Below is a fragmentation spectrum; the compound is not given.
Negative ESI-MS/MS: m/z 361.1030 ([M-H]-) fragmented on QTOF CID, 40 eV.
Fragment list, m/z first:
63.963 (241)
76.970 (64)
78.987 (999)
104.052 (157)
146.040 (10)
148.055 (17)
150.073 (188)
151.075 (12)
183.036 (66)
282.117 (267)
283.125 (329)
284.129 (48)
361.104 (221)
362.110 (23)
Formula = C18H19FN2O3S
Smiles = Cc1ccc(C(=O)N2CCCc3cc(F)ccc32)cc1NS(C)(=O)=O
